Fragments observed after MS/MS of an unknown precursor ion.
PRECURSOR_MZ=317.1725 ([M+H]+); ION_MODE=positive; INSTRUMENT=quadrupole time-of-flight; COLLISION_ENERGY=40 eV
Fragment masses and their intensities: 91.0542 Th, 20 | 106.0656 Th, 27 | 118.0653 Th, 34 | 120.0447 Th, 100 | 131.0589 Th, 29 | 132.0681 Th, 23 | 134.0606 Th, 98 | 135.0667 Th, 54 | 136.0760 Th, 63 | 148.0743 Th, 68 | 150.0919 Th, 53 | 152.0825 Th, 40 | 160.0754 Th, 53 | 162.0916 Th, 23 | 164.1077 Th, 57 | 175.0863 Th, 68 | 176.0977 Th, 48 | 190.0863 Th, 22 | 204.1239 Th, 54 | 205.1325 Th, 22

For [M+H]+ the neutral molecule weighs 317.1725 - 1.0073 = 316.1652.
Exam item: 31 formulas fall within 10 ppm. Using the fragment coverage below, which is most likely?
C15H20N6O2 +1.4 ppm, 92%
C12H21FN6O3 -2.2 ppm, 79%
C13H25N4O3P -3.8 ppm, 85%
C13H19F3N6 +9.2 ppm, 92%
C15H20N6O2 and C13H19F3N6 tie on the fragments. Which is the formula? C15H20N6O2 (+1.4 ppm, RDBE 9).
Peak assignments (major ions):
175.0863 C10H11N2O+, loss of C5H10N4O
148.0743 C9H10NO+, loss of C6H11N5O
136.0760 C8H10NO+, loss of C7H11N5O
134.0606 C8H8NO+, loss of C7H13N5O
120.0447 C7H6NO+, loss of C8H15N5O
Annotated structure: 1-[4-(2-ethoxyphenyl)piperazin-1-yl]-2-(1H-1,2,3,4-tetrazol-1-yl)ethan-1-one (C15H20N6O2), CCOc1ccccc1N1CCN(C(=O)Cn2cnnn2)CC1
